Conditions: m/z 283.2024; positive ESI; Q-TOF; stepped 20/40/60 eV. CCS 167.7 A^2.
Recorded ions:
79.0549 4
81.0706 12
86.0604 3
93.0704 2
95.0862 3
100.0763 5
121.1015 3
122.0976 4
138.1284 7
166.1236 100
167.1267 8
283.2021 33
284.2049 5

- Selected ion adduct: [M+H]+
- Formula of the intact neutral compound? C15H26N2O3
- Name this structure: 2-cyclopentyl-N-[(1,4-dioxan-2-yl)methyl]pyrrolidine-1-carboxamide
- Canonical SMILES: O=C(NCC1COCCO1)N1CCCC1C1CCCC1
